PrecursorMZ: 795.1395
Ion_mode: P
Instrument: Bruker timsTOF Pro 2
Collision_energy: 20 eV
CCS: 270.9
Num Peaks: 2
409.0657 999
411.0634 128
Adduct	[2M+Na]+
Formula	C19H18N2O3S2
